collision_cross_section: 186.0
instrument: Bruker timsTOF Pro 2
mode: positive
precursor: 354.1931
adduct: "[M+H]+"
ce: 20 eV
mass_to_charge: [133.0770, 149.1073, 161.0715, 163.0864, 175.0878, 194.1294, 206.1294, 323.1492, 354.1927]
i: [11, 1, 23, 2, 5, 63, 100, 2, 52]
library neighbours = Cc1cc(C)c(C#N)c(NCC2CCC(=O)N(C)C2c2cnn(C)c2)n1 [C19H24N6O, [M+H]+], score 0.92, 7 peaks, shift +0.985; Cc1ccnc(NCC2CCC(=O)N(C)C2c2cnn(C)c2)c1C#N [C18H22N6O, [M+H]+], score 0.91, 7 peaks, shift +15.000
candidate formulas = C13H29Cl2N7 (-0.9 ppm), C19H23N5O2 (+1.8 ppm), C12H28N5O5P (+8.5 ppm), C24H23N3 (-9.6 ppm); 35 CHNOPSFCl formulas within 10 ppm
formula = C19H23N5O2
fragments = 206.1294 C11H16N3O+; 194.1294 C10H16N3O+; 175.0878 C10H11N2O+; 161.0715 C9H9N2O+; 133.0770 C8H9N2+
groups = lactam, benzene ring, pyrazole
smiles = Cc1ccc2oc(NCC3CCC(=O)N(C)C3c3cnn(C)c3)nc2c1
